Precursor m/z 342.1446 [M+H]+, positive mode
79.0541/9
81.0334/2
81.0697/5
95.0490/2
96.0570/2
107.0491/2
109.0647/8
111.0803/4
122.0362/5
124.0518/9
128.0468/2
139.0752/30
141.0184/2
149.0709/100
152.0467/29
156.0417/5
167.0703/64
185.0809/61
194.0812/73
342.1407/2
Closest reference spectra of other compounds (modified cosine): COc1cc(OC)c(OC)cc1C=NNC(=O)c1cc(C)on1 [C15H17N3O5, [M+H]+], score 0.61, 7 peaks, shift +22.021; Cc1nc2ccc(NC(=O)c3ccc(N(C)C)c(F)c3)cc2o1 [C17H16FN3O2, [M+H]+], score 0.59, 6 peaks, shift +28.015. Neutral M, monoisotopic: 341.1376. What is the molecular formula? C18H19N3O4. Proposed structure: COc1cc(C=Nn2c(C)cc(C)c(C#N)c2=O)cc(OC)c1OC. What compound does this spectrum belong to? 4,6-dimethyl-2-oxo-1-{[(1E)-(3,4,5-trimethoxyphenyl)methylene]amino}-1,2-dihydropyridine-3-carbonitrile. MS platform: Orbitrap ID-X. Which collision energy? NCE 30.
